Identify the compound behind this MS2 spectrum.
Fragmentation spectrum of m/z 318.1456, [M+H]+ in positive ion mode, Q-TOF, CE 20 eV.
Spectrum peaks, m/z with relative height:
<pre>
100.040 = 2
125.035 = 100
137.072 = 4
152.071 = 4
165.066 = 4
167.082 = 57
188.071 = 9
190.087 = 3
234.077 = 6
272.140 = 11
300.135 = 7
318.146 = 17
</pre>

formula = C16H19N3O4
groups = carboxylic acid, amide, benzene ring
smiles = CC(C)c1noc(CCC(=O)Nc2cccc(CC(=O)O)c2)n1
name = 2-(3-{3-[3-(propan-2-yl)-1,2,4-oxadiazol-5-yl]propanamido}phenyl)acetic acid
